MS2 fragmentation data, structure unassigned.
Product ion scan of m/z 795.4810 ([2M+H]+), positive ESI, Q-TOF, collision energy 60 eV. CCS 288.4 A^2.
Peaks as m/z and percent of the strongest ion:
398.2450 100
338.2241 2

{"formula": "C23H31N3O3", "smiles": "CCCC1CCCN(C(=O)c2ccc(-n3nc(C)c(CCC(=O)O)c3C)cc2)C1"}
